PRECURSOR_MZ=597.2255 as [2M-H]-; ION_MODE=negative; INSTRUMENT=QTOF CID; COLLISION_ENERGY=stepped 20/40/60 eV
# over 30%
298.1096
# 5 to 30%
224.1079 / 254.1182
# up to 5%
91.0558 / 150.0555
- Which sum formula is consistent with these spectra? C17H17NO4
- From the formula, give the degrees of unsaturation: 10
- Proposed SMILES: C(CNC(=O)c1ccc(OC)cc1)c1cccc(C(=O)O)c1
